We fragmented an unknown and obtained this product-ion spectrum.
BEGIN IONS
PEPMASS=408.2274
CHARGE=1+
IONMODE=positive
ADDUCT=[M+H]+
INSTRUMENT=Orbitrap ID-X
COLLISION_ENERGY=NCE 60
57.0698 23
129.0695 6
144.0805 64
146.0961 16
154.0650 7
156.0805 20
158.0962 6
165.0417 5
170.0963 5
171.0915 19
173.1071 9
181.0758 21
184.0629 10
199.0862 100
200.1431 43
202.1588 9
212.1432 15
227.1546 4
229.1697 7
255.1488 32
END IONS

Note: [M+H]+ assumed; M = 408.2274 - 1.0073 = 407.2201 Da.
Mass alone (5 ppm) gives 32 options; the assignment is C24H29N3O3, error -1.9 ppm, RDBE 12.
Fragments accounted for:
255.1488 C16H19N2O+, loss of C8H11NO2
200.1431 C14H18N+, loss of C10H12N2O3
199.0862 C12H11N2O+, loss of C12H19NO2
181.0758 C12H9N2+, loss of C12H21NO3
156.0805 C11H10N+, loss of C13H20N2O3
144.0805 C10H10N+, loss of C14H20N2O3
57.0698 C4H9+, loss of C20H21N3O3; butyl cation
Rough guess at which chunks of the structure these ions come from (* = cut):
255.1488 *C(=O)N1CCc2cn(CC(C)C)c3cccc(c23)C1
199.0862 *C(=O)N1CCc2cn(*)c3cccc(c23)C1
181.0758 *Cn1cc2c3c(cccc31)CN(*)CC2
57.0698 *CC(C)C
Confirmed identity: N-(2,5-dimethoxyphenyl)-1-isobutyl-1,3,4,6-tetrahydro-5H-azepino[5,4,3-cd]indole-5-carboxamide, C24H29N3O3, COc1ccc(OC)c(NC(=O)N2CCc3cn(CC(C)C)c4cccc(c34)C2)c1
